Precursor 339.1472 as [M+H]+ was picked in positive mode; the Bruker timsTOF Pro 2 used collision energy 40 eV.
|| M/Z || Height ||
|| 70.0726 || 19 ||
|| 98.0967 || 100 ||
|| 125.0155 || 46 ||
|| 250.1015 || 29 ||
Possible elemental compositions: C17H23ClN2O3 (+0.6 ppm), C9H21F3N4O6 (-4.1 ppm), C13H18F4N4O2 (+9.9 ppm); 53 CHNOPSFCl formulas within 10 ppm. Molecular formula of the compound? C17H23ClN2O3. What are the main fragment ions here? 250.1015 C14H17ClNO+; 125.0155 C7H6Cl+; 98.0967 C6H12N+. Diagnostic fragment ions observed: 125.0155 = chlorobenzyl. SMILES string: CN(CC(=O)O)C1CCCN(C(=O)Cc2ccc(Cl)cc2)CC1.
